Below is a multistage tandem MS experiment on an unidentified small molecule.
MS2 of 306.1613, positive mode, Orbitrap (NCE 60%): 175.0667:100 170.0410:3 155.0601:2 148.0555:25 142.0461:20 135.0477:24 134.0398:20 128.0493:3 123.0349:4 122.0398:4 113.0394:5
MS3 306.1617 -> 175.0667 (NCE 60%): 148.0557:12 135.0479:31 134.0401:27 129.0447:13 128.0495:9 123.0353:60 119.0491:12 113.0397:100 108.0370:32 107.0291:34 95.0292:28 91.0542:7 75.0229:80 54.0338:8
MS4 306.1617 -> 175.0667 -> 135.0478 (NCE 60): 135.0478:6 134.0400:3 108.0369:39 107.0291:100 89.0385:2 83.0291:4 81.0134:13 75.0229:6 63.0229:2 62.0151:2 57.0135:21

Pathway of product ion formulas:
C16H21FN3O2+ -(C6H13NO2)-> C10H8FN2+ -(C2H2N)-> C8H6FN+
Precursor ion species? [M+H]+. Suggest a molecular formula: C16H20FN3O2. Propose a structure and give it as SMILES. OCCC1COCCN1Cc1ccn(-c2cccc(F)c2)n1.
